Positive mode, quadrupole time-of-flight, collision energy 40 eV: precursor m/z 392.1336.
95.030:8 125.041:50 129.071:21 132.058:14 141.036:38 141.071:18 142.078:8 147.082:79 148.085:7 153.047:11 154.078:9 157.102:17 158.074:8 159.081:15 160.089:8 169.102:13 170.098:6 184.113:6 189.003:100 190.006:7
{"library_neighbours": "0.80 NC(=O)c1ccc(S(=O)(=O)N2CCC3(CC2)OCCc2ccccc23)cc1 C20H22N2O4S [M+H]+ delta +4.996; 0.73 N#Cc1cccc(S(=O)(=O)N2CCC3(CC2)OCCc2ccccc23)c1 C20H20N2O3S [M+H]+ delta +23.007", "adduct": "[M+H]+", "neutral_mass": "391.1254", "candidate_formulas": "C12H24ClF2N5O3S (+1.7 ppm), C20H22FNO4S (+2.5 ppm), C11H21F4N7S2 (+7.0 ppm); 126 CHNOPSFCl formulas within 10 ppm", "formula": "C20H22FNO4S", "precursor_ion": "C20H23FNO4S+", "smiles": "COc1ccc(S(=O)(=O)N2CCC3(CC2)OCCc2ccccc23)cc1F"}
